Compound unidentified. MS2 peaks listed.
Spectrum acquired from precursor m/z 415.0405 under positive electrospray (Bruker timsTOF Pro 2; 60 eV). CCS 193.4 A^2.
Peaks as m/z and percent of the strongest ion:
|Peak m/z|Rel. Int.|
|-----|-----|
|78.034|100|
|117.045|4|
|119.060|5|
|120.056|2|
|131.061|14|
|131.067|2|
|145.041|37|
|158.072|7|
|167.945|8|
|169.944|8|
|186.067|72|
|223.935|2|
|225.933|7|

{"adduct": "[M+H]+", "formula": "C18H15BrN4O3", "groups": "ester; amide; methoxy; benzene ring; pyridine; pyrazole; aryl bromide", "smiles": "COC(=O)c1cc(Br)ccc1NC(=O)c1cnn(-c2ccccn2)c1C"}
